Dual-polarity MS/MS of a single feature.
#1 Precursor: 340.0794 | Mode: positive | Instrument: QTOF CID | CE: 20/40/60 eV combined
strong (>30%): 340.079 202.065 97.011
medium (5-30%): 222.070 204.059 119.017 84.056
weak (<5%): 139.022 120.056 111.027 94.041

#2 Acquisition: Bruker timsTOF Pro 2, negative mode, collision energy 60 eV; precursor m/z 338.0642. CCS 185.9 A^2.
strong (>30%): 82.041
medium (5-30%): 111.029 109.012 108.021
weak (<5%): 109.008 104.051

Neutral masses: 339.0721 from 340.0794 as [M+H]+, 339.0715 from 338.0642 as [M-H]-.
{"formula": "C14H17N3O3S2", "fragments": "from the [M+H]+ precursor, 204.059 C10H10N3S+; 202.065 C7H12N3O2S+; 119.017 C4H7O2S+; 97.011 C5H5S+; 84.056 C3H6N3+", "smiles": "O=C(CCc1cccs1)Nc1ccnn1C1CCS(=O)(=O)C1"}
